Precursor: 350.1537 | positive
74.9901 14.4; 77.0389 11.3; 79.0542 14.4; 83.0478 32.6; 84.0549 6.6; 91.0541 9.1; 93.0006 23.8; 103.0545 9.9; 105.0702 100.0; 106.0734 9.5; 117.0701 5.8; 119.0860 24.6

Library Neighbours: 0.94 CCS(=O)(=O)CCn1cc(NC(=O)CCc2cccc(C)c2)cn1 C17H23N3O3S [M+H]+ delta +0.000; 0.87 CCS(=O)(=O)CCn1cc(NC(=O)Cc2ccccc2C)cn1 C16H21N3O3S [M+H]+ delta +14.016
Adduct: [M+H]+
Candidate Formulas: C17H23N3O3S (+1.2 ppm), C14H27ClF3NOS (+2.9 ppm), C14H24F5NOS (-9.9 ppm); 61 CHNOPSFCl formulas within 10 ppm
Formula: C17H23N3O3S
Groups: amide, sulfone, benzene ring, pyrazole
Name: N-{1-[2-(ethanesulfonyl)ethyl]-1H-pyrazol-4-yl}-3-(4-methylphenyl)propanamide
Smiles: CCS(=O)(=O)CCn1cc(NC(=O)CCc2ccc(C)cc2)cn1
Instrument: Bruker timsTOF Pro 2
Collision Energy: 60 eV
Ccs: 186.2
